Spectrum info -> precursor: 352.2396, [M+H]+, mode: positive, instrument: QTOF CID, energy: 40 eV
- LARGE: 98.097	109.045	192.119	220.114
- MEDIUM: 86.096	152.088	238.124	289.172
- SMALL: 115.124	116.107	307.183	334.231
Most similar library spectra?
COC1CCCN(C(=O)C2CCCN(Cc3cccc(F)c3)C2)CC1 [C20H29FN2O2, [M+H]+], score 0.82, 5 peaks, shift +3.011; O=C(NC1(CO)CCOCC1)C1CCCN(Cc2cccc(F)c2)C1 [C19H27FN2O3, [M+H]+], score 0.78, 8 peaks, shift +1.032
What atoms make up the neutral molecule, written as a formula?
C19H30FN3O2
Molecular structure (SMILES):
CN(C)CC(C)(O)CNC(=O)C1CCCN(Cc2cccc(F)c2)C1
